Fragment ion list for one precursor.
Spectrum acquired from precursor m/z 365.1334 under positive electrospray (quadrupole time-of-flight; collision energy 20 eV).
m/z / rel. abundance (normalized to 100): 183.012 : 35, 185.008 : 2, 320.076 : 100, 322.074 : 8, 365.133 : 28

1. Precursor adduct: [M+H]+
2. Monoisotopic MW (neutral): 364.1257
3. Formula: C18H21FN2O3S
4. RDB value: 9
5. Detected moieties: amide; sulfone; tertiary amine; benzene ring; aryl fluoride
6. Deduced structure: CN(C)C(CNC(=O)c1cccc(S(C)(=O)=O)c1)c1cccc(F)c1
